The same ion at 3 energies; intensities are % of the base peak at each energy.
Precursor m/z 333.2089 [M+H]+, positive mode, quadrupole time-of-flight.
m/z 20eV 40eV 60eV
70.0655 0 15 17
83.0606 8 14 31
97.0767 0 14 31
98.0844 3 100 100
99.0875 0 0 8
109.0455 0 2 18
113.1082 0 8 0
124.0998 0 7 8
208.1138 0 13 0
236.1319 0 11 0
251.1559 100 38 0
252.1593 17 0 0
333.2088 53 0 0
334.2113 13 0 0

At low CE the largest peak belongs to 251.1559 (C14H20FN2O+); by high CE, 98.0844 (C5H10N2+) is largest.
Question: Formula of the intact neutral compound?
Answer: C18H25FN4O
Question: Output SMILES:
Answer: CN1CCN(CC(O)Cc2ccc(F)cc2)CC1c1nccn1C
